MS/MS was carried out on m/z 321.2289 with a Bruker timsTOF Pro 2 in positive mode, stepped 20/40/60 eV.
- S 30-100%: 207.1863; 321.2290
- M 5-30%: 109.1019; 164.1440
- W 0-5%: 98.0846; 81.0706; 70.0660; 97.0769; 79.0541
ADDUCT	[M+H]+
NEUTRAL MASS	320.2212
PRECURSOR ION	C17H29N4O2+
FRAGMENTS	207.1863 C13H23N2+; 164.1440 C11H18N+; 109.1019 C8H13+
FORMULA	C17H28N4O2
RDBE	6
GROUPS	methoxy, tertiary amine, piperazine
SMILES	COCc1noc(CN2CCN(CC34CCC(CC3)C4)CC2)n1
